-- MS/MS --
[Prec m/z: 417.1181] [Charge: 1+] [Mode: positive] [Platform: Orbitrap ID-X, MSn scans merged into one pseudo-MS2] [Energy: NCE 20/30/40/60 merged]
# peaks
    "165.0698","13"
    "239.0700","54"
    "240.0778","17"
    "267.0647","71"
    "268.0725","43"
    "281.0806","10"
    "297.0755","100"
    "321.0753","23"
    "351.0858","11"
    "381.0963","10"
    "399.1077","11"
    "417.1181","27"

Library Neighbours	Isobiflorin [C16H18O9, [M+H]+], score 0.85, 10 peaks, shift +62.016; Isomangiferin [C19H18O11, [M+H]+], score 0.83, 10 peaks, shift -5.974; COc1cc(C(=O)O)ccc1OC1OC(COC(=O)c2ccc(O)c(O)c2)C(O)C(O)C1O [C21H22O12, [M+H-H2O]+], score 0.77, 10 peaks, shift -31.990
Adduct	[M+H]+
Candidate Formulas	C21H20O9 (+0.2 ppm), C13H15F3N10OS (+1.2 ppm), C14H23ClF6N2OS (-3.7 ppm); 121 CHNOPSFCl formulas within 5 ppm
Formula	C21H20O9
Precursor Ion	C21H21O9+
Fragments	297.0755 C17H13O5+; 267.0647 C16H11O4+; 239.0700 C15H11O3+
Class	Isoflavonoid C-glycosides
Name	Puerarin
Smiles	O=c1c(-c2ccc(O)cc2)coc2c(C3OC(CO)C(O)C(O)C3O)c(O)ccc12
Main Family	Fabaceae
